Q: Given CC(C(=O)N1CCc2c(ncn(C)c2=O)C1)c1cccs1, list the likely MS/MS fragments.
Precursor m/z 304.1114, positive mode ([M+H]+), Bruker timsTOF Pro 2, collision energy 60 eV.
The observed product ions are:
111.027	100 "C6H7S+"
80.049	50 "C5H6N+"
65.039	38
92.050	38 "C6H6N+"
77.039	26
108.045	15 "C6H6NO+"
67.054	12
149.071	12 "C8H9N2O+"
137.071	12 "C7H9N2O+"
123.057	11 "C6H7N2O+"
94.066	9 "C6H8N+"
107.062	8 "C6H7N2+"
109.077	8 "C6H9N2+"
109.040	7 "C5H5N2O+"
85.011	7 "C4H5S+"
93.045	6 "C5H5N2+"
CCS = 168.7
